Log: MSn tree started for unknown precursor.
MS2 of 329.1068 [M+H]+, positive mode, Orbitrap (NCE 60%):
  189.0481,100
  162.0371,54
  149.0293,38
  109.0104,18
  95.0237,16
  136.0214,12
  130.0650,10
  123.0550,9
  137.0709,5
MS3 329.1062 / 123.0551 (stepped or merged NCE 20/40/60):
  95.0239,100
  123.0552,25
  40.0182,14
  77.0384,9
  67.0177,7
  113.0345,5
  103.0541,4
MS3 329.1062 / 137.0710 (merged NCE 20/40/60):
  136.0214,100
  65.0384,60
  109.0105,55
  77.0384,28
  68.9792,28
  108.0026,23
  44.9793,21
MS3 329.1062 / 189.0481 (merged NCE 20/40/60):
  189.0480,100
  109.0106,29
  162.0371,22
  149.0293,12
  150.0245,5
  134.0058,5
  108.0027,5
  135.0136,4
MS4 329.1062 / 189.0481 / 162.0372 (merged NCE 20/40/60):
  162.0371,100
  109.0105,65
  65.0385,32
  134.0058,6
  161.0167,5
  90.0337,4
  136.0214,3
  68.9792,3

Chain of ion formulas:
C16H17N4O2S+, minus C10H10N2OS gives C6H7N2O+
C16H17N4O2S+, minus C9H8N2OS gives C7H9N2O+
C16H17N4O2S+, minus C6H8N2O2 gives C10H9N2S+, minus CHN gives C9H8NS+
FORMULA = C16H16N4O2S
SMILES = CCn1nccc1C(=O)OC1CN(c2nc3ccccc3s2)C1
